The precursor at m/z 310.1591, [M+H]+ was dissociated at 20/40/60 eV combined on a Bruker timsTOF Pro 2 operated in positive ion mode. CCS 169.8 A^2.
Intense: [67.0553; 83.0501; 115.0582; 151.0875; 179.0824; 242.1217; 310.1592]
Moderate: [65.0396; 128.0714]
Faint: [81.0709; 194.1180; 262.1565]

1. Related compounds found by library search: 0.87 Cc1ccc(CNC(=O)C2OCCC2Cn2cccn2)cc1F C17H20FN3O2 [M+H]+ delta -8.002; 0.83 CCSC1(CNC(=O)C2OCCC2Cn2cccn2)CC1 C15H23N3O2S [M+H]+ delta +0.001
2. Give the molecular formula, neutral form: C15H23N3O2S
3. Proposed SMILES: CSC1(CNC(=O)C2OCCC2Cn2cccn2)CCC1
